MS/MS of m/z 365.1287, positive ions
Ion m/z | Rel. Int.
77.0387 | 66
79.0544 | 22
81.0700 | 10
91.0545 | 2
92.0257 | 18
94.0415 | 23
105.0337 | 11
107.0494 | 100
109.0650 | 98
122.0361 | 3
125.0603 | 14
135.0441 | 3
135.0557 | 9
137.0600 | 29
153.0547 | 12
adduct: [M+H]+
neutral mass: 364.1205
formula: C16H20N4O4S
diagnostic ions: 77.0387 = phenyl
smiles: COc1ccc(OC)c(S(=O)(=O)Nc2nn(C(C)(C)C)cc2C#N)c1
name: N-(1-tert-butyl-4-cyano-1H-pyrazol-3-yl)-2,5-dimethoxybenzene-1-sulfonamide
instrument: Bruker timsTOF Pro 2
collision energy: 40 eV
ccs: 185.2
